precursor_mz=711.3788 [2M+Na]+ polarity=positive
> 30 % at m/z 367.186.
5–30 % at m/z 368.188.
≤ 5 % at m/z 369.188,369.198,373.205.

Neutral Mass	344.1961
Formula	C17H24N6O2
Fragments	367.186 C17H24N6NaO2+
Instrument	Bruker timsTOF Pro 2
Collision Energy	60 eV
Ccs	259.1
